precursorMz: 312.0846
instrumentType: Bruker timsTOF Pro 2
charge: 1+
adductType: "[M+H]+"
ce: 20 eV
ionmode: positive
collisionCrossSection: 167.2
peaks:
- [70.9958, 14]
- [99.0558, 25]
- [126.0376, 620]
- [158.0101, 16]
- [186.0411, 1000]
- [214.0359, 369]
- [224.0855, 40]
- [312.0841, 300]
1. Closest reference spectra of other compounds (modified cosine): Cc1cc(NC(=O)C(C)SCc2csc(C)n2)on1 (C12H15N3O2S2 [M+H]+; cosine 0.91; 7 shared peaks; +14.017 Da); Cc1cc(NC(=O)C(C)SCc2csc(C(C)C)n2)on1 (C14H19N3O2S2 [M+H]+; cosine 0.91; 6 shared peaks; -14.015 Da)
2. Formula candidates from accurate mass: C13H17N3O2S2 (+3.6 ppm), C12H19ClFNO3S (+4.8 ppm), C8H9F4N7O2 (+6.2 ppm), C12H16F3NO3S (-9.6 ppm), C11H19Cl2N3O3 (-9.7 ppm); 61 CHNOPSFCl formulas within 10 ppm
3. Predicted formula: C13H17N3O2S2
4. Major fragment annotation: 214.0359 C9H12NOS2+; 186.0411 C8H12NS2+; 126.0376 C6H8NS+
5. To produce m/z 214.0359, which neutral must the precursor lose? C4H6N2O
6. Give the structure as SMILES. CCc1nc(CSC(C)C(=O)Nc2cc(C)no2)cs1
7. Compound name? 2-{[(2-ethyl-1,3-thiazol-4-yl)methyl]sulfanyl}-N-(3-methyl-1,2-oxazol-5-yl)propanamide
